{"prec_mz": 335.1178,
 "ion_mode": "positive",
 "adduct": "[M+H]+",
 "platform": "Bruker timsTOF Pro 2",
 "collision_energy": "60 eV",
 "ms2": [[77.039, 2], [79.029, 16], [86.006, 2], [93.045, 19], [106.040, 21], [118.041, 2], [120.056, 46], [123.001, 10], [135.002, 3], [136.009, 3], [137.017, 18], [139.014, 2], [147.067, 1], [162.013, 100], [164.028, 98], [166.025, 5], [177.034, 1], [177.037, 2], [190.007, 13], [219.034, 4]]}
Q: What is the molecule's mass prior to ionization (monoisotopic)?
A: 334.1100
Q: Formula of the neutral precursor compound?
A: C15H18N4O3S
Q: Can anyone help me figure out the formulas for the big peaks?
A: 190.007 C8H4N3OS+; 164.028 C7H6N3S+; 162.013 C7H4N3S+; 137.017 C6H5N2S+; 79.029 C4H3N2+
Q: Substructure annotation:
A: amide, alcohol, thiazole, pyrimidine
Q: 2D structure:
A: O=C(NCC(O)C1CCOCC1)c1cnc(-c2ncccn2)s1
